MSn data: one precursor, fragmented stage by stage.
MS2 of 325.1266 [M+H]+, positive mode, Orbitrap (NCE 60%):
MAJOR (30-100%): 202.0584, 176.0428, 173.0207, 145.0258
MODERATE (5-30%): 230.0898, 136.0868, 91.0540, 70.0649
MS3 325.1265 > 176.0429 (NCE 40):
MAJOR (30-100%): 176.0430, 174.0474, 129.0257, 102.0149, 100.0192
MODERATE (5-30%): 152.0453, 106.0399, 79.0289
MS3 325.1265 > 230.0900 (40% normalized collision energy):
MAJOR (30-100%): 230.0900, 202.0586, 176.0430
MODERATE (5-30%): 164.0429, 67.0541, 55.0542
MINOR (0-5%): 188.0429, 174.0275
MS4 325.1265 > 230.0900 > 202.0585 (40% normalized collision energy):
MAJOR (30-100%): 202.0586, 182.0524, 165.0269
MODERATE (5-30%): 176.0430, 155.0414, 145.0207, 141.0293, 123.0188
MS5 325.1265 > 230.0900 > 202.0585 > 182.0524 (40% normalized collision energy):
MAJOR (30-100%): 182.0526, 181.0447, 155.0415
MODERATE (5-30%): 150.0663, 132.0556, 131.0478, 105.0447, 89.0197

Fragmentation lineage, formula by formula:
C15H16F3N4O+ -(C9H11NO)-> C6H5F3N3+
C15H16F3N4O+ -(C5H5NO)-> C10H11F3N3+ -(C2H4)-> C8H7F3N3+ -(FH)-> C8H6F2N3+
Neutral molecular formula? C15H15F3N4O. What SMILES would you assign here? FC(F)(F)c1ccnc(N2CCC(COc3ccccn3)C2)n1.
